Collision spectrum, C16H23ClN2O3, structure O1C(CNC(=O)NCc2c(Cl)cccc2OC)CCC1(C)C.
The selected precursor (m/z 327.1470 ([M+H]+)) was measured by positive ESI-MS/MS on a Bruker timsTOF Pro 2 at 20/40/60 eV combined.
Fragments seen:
327.147|11, 155.026|29, 130.123|100, 125.016|27, 112.112|9, 95.086|29
Collision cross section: 173.5
